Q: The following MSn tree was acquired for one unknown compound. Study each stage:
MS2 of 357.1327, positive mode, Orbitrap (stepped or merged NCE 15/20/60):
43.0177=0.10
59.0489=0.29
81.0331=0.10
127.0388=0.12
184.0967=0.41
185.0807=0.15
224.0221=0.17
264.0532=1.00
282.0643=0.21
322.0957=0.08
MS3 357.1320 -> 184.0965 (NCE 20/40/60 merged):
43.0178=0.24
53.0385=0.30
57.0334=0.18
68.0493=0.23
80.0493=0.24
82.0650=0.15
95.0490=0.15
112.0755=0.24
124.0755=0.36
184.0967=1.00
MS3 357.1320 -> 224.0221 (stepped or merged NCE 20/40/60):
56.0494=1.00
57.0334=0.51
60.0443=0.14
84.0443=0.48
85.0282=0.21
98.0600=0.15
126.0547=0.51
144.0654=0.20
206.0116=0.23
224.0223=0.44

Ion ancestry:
C12H25N2O8S+ -(C6H15NO2)-> C6H10NO6S+
1. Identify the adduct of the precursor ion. [M+NH4]+
2. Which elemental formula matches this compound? C12H21NO8S
3. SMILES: CC1(C)OC2COC3(COS(N)(=O)=O)OC(C)(C)OC3C2O1
4. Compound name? topiramate
